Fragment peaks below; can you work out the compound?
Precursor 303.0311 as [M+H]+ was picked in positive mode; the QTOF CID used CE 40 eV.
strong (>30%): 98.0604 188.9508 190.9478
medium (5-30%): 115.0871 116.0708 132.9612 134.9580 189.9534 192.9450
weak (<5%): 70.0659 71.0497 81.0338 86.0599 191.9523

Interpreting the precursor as [M+H]+ gives M = 303.0311 - 1.0073, i.e. 302.0238 Da.
10 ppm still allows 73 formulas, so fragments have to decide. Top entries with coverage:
C7H9ClF2N4O5 +2.9 ppm, 68%
C12H12Cl2N2O3 +4.4 ppm, 69%
C11H12ClN2O4P +5.0 ppm, 71%
Equal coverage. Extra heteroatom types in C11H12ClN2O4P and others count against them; C12H12Cl2N2O3 stands (+4.4 ppm, RDBE 7).
What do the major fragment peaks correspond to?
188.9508 C7H3Cl2O2+, loss of C5H10N2O
132.9612 C5H3Cl2+, loss of C7H10N2O3
115.0871 C5H11N2O+, loss of C7H2Cl2O2
98.0604 C5H8NO+, loss of C7H5Cl2NO2
Structural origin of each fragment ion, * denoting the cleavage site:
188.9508 *C(=O)c1c(O)cc(Cl)cc1Cl
115.0871 *N1CC(CC(N)=O)C1
On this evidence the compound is 2-[1-(2,4-dichloro-6-hydroxybenzoyl)azetidin-3-yl]acetamide (C12H12Cl2N2O3), SMILES NC(=O)CC1CN(C(=O)c2c(O)cc(Cl)cc2Cl)C1.
